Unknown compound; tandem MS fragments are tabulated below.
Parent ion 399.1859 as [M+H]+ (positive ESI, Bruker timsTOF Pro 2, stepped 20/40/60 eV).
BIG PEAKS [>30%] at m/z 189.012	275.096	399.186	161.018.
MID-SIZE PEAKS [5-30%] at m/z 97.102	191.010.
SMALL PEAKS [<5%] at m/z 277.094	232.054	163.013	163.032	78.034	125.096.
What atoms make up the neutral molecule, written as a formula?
C21H26N4O2S
Which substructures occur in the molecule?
amide; pyridine; piperazine; thiazole
Annotated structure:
O=C(CC1CCCCC1)N1CCN(C(=O)c2cnc(-c3ccccn3)s2)CC1
